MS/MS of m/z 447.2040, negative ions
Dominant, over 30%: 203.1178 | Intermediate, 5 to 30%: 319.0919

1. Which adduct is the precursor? [M-H]-
2. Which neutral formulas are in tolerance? C25H28N4O4 (+0.5 ppm), C15H26F2N10O4 (+1.4 ppm), C17H38ClN2O7P (+1.7 ppm), C26H29FN4S (+3.5 ppm); 84 CHNOPSFCl formulas within 5 ppm
3. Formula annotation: C25H28N4O4
4. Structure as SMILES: C(=O)(CCCc1nc(-c2ccccc2OC)no1)Nc1ccc(C(=O)N2CCCCC2)cc1
5. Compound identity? 4-[3-(2-methoxyphenyl)-1,2,4-oxadiazol-5-yl]-N-[4-(piperidin-1-ylcarbonyl)phenyl]butanamide
6. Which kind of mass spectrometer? Orbitrap ID-X
7. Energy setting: NCE 45
